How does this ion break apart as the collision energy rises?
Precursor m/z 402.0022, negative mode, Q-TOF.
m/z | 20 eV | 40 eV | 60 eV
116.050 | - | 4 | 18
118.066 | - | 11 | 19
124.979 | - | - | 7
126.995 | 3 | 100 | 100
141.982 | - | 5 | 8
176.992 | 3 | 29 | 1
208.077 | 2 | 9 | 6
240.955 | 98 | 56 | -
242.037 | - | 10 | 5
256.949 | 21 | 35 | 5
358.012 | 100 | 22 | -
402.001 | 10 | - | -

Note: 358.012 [C15H11ClF2NO3S-] is the top peak at low CE, replaced by 126.995 [C6H4ClO-] once the energy is high.
adduct	[M-H]-
formula	C16H12ClF2NO5S
smiles	O=C(O)c1cccc2c1N(S(=O)(=O)c1ccc(OC(F)F)c(Cl)c1)CC2
